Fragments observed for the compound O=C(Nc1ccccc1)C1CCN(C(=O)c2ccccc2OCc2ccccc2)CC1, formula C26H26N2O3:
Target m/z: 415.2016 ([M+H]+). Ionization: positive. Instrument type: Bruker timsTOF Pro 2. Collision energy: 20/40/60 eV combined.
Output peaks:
big peaks:
91.055 [C7H7+]
mid-size peaks:
84.081 [C5H10N+], 112.077 [C6H10NO+], 121.029 [C7H5O2+], 205.134 [C12H17N2O+], 211.076 [C14H11O2+], 232.097 [C13H14NO3+], 295.181 [C19H23N2O+], 322.144 [C20H20NO3+], 415.202 [C26H27N2O3+]
small peaks:
65.039 [C5H5+], 133.029 [C8H5O2+], 203.119 [C12H15N2O+], 231.113 [C13H15N2O2+], 277.170
